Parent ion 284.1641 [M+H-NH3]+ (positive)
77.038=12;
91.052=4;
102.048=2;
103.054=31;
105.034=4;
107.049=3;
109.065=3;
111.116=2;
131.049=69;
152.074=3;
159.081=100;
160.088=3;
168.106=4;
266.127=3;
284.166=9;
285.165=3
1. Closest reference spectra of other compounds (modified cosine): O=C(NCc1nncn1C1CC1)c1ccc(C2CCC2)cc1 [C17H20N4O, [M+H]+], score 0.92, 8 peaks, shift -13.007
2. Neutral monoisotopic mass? 300.1838
3. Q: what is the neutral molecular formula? C18H24N2O2
4. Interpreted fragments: 160.088 C11H12O+; 159.081 C11H11O+; 131.049 C9H7O+; 105.034 C7H5O+; 103.054 C8H7+; 77.038 C6H5+
5. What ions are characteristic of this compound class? 105.034 = benzoyl; 77.038 = phenyl
6. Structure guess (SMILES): NC(=O)C1CCCC(NC(=O)c2ccc(C3CCC3)cc2)C1
7. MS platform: Bruker timsTOF Pro 2
8. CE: stepped 20/40/60 eV
9. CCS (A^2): 168.3
